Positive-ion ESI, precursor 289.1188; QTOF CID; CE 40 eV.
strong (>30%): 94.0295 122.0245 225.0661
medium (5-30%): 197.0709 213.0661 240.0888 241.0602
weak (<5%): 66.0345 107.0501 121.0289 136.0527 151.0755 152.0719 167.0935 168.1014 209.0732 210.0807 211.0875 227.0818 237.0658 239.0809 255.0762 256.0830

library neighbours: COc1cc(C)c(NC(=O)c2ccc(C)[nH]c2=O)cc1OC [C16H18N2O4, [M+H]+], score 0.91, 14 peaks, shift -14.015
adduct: [M+H]+
neutral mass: 288.1110
candidate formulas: C15H16N2O4 (+1.8 ppm), C12H23ClF2OS (-3.8 ppm), C7H21ClN6O2S (-6.9 ppm), C12H20N2O4S (-9.9 ppm); 38 CHNOPSFCl formulas within 10 ppm
formula: C15H16N2O4
fragments: 241.0602 C13H9N2O3+, 240.0888 C14H12N2O2+, 227.0818 C13H11N2O2+, 225.0661 C13H9N2O2+, 213.0661 C12H9N2O2+, 197.0709 C12H9N2O+, 122.0245 C6H4NO2+, 94.0295 C5H4NO+
smiles: COc1cc(C)c(NC(=O)c2cccnc2O)cc1OC
